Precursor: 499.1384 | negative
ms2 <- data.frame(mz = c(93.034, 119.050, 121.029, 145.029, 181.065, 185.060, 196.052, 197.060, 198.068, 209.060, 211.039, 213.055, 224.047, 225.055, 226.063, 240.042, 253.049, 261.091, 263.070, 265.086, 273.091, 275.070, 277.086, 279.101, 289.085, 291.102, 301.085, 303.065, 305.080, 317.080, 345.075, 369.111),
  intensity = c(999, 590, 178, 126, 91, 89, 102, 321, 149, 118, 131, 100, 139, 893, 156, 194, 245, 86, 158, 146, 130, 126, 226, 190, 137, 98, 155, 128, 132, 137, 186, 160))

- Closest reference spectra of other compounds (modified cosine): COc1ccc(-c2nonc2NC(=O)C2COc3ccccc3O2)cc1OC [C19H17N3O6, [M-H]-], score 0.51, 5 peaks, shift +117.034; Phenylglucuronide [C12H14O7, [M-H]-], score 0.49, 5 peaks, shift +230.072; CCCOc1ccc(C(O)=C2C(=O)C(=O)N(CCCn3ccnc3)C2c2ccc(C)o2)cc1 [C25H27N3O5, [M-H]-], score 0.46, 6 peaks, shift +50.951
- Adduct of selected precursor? [M+HCOO]-
- What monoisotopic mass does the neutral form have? 454.1416
- Formula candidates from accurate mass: C28H22O6 (-3.2 ppm), C18H32Cl2F3O3P (-3.6 ppm), C20H30Cl2F2N2OS (-4.8 ppm); 149 CHNOPSFCl formulas within 5 ppm
- Chemical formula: C28H22O6
- Precursor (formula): C29H23O8-
- Chemical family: 2-arylbenzofuran flavonoids
- What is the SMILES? c1c(O)cc(C2c3c(C=Cc4ccc(O)cc4)cc(O)cc3OC2c2ccc(O)cc2)cc1O
- Compound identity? Epsilon-viniferin
- Name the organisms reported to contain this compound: Vitis vinifera, Gnetum parvifolium, Vitis heyneana, Gnetum latifolium, among others
- Instrument: Orbitrap ID-X
- Energy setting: NCE 60
